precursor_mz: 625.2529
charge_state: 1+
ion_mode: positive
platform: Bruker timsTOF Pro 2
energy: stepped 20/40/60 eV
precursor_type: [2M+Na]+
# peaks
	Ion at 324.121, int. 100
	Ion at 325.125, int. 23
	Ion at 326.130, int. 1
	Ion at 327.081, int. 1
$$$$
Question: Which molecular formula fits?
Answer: C17H19NO4
Question: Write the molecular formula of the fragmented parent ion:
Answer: C34H38N2NaO8+
